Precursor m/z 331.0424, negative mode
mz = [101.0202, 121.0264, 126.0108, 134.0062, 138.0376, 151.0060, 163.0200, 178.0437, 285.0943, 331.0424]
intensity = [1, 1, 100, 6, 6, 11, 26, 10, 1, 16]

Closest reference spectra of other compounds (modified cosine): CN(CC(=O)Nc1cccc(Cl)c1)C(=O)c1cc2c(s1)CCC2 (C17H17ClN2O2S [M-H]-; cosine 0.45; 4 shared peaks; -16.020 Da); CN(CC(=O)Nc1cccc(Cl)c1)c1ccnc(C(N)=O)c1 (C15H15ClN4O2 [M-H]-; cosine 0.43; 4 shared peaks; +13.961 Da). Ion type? [M-H]-. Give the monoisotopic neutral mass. 332.0499. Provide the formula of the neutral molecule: C15H13ClN4OS. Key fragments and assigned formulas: 151.0060 C7H4ClN2-, 134.0062 C7H4NS-, 126.0108 C6H5ClN-. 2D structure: Cn1c(=NNC(=O)Nc2ccc(Cl)cc2)sc2ccccc21. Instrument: Orbitrap ID-X. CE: merged NCE 20/30/60.
